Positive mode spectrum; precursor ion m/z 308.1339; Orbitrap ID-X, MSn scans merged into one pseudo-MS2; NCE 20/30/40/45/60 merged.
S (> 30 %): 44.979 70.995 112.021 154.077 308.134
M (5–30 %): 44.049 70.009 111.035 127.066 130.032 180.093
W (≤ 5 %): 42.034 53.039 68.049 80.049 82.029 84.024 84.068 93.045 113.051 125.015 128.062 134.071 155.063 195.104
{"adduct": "[M+H]+", "formula": "C14H18FN5S", "rdbe": "8", "groups": "tertiary amine; piperazine; thiazole; pyrimidine; aryl fluoride", "smiles": "Cc1nc(CN2CCN(c3ncnc(C)c3F)CC2)cs1"}
